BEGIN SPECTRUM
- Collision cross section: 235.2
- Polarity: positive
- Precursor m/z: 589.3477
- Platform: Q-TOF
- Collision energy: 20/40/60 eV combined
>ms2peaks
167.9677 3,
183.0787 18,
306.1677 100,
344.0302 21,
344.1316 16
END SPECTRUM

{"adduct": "[2M+Na]+", "formula": "C15H25NO4", "fragments": "306.1677 C15H25NNaO4+", "smiles": "CC1CCCCC1OCC(=O)N1CCC(C(=O)O)CC1"}
